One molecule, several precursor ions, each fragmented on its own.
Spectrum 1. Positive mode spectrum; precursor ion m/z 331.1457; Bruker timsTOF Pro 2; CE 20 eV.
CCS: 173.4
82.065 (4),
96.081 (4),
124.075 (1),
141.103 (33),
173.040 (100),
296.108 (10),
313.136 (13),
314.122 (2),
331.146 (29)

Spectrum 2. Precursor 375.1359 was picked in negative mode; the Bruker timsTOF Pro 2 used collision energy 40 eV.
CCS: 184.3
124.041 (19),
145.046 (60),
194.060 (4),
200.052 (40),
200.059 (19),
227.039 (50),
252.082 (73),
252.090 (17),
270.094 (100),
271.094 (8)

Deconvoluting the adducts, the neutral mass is 330.1384 from 331.1457 as [M+H]+, 330.1377 from 375.1359 as [M+HCOO]-.
1. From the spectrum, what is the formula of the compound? C18H19FN2O3
2. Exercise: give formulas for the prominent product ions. from the [M+HCOO]- precursor, 270.094 C16H13FNO2-; 200.052 C12H7FNO-; 194.060 C13H8NO-; 145.046 C10H6F-
3. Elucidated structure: NC(=O)CC1(O)CCCN(C(=O)c2ccc(F)c3ccccc23)C1
